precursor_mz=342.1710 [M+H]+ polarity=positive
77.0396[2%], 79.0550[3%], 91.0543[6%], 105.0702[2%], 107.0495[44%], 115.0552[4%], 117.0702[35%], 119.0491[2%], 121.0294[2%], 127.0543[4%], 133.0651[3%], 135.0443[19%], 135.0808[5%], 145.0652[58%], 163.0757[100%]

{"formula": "C20H23NO4", "fragments": "163.0757 C10H11O2+, 145.0652 C10H9O+, 107.0495 C7H7O+", "diagnostic_ions": "91.0543 = benzyl/tropylium, 77.0396 = phenyl", "groups": "alcohol, secondary amine, benzene ring", "smiles": "OCC1(NCc2cccc3c2OCCCO3)CCOc2ccccc21", "instrument": "Bruker timsTOF Pro 2", "collision_energy": "40 eV", "ccs": "178.8"}
